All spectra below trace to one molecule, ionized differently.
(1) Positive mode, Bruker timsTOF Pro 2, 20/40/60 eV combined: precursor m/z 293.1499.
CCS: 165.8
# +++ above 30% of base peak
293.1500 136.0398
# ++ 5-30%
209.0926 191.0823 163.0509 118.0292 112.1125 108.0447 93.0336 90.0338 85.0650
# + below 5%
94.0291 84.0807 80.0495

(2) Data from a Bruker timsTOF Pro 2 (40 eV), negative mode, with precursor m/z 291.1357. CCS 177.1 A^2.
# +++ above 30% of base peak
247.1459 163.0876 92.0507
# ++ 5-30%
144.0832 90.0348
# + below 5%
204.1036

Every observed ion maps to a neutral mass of 292.1426 from 293.1499 as [M+H]+; 292.1430 from 291.1357 as [M-H]-.
Question: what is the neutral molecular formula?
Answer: C15H20N2O4
Question: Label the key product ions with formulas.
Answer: from the [M-H]- precursor, 247.1459 C14H19N2O2-; 163.0876 C9H11N2O-; 92.0507 C6H6N-; 90.0348 C6H4N-
Question: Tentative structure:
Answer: n1c(C(=O)N(CC)CC2CCCO2)ccc(C(=O)O)c1C
